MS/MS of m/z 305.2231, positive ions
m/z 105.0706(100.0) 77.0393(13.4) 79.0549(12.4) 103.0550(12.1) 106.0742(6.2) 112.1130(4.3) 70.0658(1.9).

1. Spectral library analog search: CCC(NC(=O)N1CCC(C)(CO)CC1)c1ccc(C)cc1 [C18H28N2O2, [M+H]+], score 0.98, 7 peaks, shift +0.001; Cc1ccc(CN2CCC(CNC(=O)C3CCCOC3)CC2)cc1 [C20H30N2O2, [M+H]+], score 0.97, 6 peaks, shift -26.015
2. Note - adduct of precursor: [M+H]+
3. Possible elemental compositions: C15H29FN2O3 (-1.3 ppm), C18H28N2O2 (+2.5 ppm), C16H33O3P (-3.0 ppm), C17H33ClO2 (-3.6 ppm); 9 CHNOPSFCl formulas within 10 ppm
4. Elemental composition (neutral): C18H28N2O2
5. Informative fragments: 77.0393 = phenyl
6. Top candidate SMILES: Cc1ccccc1CNC(=O)CN(C(C)C)C1CCOCC1
7. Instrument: Bruker timsTOF Pro 2
8. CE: 60 eV
9. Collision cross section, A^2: 178.8
